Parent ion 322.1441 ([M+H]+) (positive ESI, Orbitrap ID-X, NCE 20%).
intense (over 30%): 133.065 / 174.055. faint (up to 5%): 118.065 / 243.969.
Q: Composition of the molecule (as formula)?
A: C20H19NO3
Q: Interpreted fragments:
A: 174.055 C10H8NO2+; 133.065 C9H9O+
Q: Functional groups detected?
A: carboxylic acid, ketone, benzene ring, indole
Q: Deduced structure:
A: c1(C(CC(=O)c2ccc(C)cc2C)C(=O)O)c[nH]c2ccccc12
Q: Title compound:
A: Auxinole
